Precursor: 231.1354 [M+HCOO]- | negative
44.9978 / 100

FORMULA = C9H18N2O2
PRECURSOR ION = C10H19N2O4-
SMILES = CC(=O)NCCCCCNC(C)=O
NAME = N-(5-acetamidopentyl)acetamide
INSTRUMENT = Orbitrap ID-X
COLLISION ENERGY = 15% (normalized)
